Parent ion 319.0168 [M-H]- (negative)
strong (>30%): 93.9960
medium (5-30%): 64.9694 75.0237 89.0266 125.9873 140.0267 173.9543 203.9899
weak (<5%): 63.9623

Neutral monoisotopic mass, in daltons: 320.0234. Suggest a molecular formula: C11H13ClN2O5S. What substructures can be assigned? carboxylic acid, amide, sulfonamide, benzene ring, aryl chloride. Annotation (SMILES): CN(CCC(=O)O)S(=O)(=O)c1cc(Cl)cc(C(N)=O)c1. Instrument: Bruker timsTOF Pro 2. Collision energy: 60 eV. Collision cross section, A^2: 162.1.
